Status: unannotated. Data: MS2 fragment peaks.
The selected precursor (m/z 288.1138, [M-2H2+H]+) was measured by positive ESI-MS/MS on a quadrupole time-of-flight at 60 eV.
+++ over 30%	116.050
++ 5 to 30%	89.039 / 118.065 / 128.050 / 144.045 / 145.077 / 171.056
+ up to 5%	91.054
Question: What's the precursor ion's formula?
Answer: C15H15FN3O2+
Question: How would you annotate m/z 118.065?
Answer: C8H8N+
Question: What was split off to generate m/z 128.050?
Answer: C6H9FN2O2
Question: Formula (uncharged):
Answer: C15H18FN3O2
Question: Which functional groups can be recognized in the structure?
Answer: amide; methoxy; tertiary amine; nitrile; benzene ring; pyrrolidine; aryl fluoride
Question: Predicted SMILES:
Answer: C(c1ccc(C#N)c(F)c1)N1CCCC1(COC)C(N)=O
